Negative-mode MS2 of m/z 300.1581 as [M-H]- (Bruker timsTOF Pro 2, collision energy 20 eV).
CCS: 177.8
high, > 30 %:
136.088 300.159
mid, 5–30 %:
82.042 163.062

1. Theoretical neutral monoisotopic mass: 301.1651
2. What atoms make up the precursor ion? C14H18N7O-
3. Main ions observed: 163.062 C7H7N4O-, 136.088 C7H10N3-, 82.042 C3H4N3-
4. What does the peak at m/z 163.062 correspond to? C7H7N4O-
5. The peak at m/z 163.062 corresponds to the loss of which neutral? C7H11N3
6. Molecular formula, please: C14H19N7O
7. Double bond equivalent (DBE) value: 9
8. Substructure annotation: urea, pyrazole
9. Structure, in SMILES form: O=C(Nc1ccnn1C1CCC1)NC1CCCn2ncnc21
